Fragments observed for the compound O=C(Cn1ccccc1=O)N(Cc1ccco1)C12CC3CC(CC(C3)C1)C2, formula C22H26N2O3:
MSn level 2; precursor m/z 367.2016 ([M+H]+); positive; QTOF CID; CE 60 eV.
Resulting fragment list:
<Mz>77.0393 79.0552 80.0502 81.0344 81.0711 91.0552 93.0706 105.0706 107.0864 108.0450 121.0657 135.1173 215.1439</Mz>
<relInt>7 13 3 5 4 6 24 3 19 4 4 100 15</relInt>
<ann>"" "C6H7+" "C5H6N+" "C5H5O+" "C6H9+" "" "C7H9+" "" "C8H11+" "C6H6NO+" "" "C10H15+" "C15H19O+"</ann>
CCS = 185.5
